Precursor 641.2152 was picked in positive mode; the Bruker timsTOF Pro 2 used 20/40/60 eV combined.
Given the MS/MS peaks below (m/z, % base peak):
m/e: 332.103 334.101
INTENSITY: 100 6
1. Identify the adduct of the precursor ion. [2M+Na]+
2. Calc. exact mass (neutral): 309.1132
3. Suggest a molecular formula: C16H20ClNO3
